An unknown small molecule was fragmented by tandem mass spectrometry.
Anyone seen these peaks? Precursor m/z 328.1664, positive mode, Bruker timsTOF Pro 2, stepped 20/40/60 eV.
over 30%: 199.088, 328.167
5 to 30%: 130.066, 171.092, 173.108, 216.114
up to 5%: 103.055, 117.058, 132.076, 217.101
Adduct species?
[M+H]+
Elemental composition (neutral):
C18H21N3O3
Enter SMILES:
Cc1cc(C)n(-c2ccc(C(=O)NC3CCC(C(=O)O)C3)cc2)n1
Which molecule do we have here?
3-[4-(3,5-dimethyl-1H-pyrazol-1-yl)benzamido]cyclopentane-1-carboxylic acid
